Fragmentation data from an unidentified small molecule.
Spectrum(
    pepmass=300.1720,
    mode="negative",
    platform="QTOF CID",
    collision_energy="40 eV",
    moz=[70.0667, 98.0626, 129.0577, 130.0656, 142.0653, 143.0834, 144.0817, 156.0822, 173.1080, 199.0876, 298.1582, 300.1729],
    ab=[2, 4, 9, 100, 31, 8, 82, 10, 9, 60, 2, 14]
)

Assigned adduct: [M-H]-. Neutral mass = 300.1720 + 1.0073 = 301.1793 Da.
Within 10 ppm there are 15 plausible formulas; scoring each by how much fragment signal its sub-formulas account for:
C8H25FN7O2P +0.5 ppm, 96%
C17H23N3O2 +0.8 ppm, 99%
C13H19N9 +9.7 ppm, 96%
Fragment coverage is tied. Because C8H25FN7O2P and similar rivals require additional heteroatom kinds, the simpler C17H23N3O2 is chosen (+0.8 ppm; RDBE 8).
Annotated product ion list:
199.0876 C12H11N2O-, loss of C5H11NO
173.1080 C11H13N2-, loss of C6H9NO2
156.0822 C11H10N-, loss of C6H12N2O2
144.0817 C10H10N-, loss of C7H12N2O2
143.0834 C6H11N2O2-, loss of C11H11N
142.0653 C10H8N-, loss of C7H14N2O2
130.0656 C9H8N-, loss of C8H14N2O2
129.0577 C9H7N-, loss of C8H15N2O2
98.0626 C5H8NO-, loss of C12H14N2O
Conclusion: 2-methyl-N-[2-(4-methyl-1H-indol-3-yl)ethyl]morpholine-4-carboxamide, C17H23N3O2, Cc1cccc2[nH]cc(CCNC(=O)N3CCOC(C)C3)c12.
